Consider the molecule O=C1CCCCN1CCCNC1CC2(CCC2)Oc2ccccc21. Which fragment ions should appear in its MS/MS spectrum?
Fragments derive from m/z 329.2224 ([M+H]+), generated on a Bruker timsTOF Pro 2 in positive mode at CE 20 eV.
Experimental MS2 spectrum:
Product m/z,Relative
107.0493,4
131.0496,11
140.1076,34
145.1016,4
157.1342,62
173.0969,100
329.2232,9
CCS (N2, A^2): 181.8
